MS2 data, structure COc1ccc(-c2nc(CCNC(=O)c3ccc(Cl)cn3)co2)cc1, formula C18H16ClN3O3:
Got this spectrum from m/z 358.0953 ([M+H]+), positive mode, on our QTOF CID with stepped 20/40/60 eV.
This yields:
- dominant (> 30 %): 134.0605 [C8H8NO+]	202.0869 [C12H12NO2+]
- intermediate (5–30 %): 69.0335	111.9950 [C5H3ClN+]	135.0542 [C7H7N2O+]	174.0919 [C11H12NO+]	358.0955 [C18H17ClN3O3+]
- minor (≤ 5 %): 119.0371	121.0651	139.9903 [C6H3ClNO+]
